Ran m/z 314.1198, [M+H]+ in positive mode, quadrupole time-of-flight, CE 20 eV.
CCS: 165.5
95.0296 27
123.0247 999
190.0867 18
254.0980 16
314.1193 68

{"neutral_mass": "313.1114", "formula": "C18H16FNO3", "fragments": "123.0247 C7H4FO+", "groups": "ester, amide, methoxy, benzene ring, aryl fluoride", "name": "methyl 1-(4-fluorobenzoyl)-1,2,3,4-tetrahydroquinoline-4-carboxylate", "smiles": "O(C)C(=O)C1CCN(C(=O)c2ccc(F)cc2)c2ccccc21"}
